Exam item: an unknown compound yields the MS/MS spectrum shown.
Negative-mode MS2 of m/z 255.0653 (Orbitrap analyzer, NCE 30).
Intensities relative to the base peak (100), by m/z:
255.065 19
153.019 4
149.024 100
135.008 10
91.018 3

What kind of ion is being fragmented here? [M-H]-. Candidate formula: C15H12O4. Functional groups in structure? ketone, phenol, benzene ring. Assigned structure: O=C1c2ccc(O)cc2OCC1c1ccc(O)cc1. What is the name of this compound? dihydrodaidzein.
